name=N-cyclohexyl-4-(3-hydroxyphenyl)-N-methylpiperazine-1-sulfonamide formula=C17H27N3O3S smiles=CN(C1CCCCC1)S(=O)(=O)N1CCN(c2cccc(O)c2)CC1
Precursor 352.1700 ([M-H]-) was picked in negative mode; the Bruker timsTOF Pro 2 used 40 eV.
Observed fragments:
64.970/5[HO2S-] 120.046/100[C7H6NO-] 134.060/8[C8H8NO-] 161.072/24[C9H9N2O-] 175.086/11[C10H11N2O-] 176.073/5 176.096/40[C10H12N2O-] 352.172/56[C17H26N3O3S-]
Ion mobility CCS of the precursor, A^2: 187.9
